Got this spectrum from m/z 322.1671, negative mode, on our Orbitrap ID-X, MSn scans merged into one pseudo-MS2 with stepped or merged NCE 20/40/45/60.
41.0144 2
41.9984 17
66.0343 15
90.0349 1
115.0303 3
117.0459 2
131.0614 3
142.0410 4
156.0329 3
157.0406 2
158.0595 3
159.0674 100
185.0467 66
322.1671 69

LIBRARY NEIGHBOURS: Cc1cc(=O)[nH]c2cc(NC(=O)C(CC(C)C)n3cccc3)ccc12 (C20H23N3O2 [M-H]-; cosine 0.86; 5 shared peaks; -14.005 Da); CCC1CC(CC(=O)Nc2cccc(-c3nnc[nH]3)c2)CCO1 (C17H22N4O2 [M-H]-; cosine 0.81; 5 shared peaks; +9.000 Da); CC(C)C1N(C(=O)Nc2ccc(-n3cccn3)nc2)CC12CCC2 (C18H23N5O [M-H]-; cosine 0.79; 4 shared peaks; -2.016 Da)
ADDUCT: [M-H]-
FORMULA: C18H21N5O
DIAGNOSTIC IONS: 41.9984 = cyanate
RDBE: 11
SMILES: CC(C)CC(C(=O)Nc1cccc(-c2ncn[nH]2)c1)n1cccc1
